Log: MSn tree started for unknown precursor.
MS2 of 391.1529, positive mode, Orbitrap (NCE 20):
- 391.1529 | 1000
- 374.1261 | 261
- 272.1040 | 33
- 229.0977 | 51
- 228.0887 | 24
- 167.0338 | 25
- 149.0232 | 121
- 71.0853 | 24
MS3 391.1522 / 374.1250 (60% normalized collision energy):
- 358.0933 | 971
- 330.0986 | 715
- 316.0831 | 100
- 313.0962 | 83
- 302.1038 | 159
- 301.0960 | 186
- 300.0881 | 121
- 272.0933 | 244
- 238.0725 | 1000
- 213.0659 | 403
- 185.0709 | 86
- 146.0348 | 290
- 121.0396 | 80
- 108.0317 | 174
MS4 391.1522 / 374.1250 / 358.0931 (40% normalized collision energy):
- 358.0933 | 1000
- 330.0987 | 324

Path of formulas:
C20H19N6O3+, minus H3N gives C20H16N5O3+, minus CH4 gives C19H12N5O3+
1. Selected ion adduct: [M+H]+
2. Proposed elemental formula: C20H18N6O3
3. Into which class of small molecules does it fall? Diazines / Pyrimidines and pyrimidine derivatives
4. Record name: BAY 61-3606
5. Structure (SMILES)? COc1ccc(-c2cc3nccn3c(Nc3ncccc3C(N)=O)n2)cc1OC
